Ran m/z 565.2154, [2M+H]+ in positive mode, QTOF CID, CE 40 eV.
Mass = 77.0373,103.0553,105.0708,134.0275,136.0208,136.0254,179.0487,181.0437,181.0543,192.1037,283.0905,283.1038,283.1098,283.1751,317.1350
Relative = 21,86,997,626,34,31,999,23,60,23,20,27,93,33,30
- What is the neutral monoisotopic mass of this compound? 282.1038
- Which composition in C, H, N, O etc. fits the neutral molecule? C13H18N2O3S
- Precursor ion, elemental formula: C26H37N4O6S2+
- Which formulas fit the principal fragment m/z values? 283.1098 C13H19N2O3S+; 179.0487 C5H11N2O3S+; 134.0275 C4H8NO2S+; 105.0708 C8H9+; 103.0553 C8H7+
- Substructure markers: 77.0373 = phenyl
- Elucidated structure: CC(NC(=O)CN1CCCS1(=O)=O)c1ccccc1
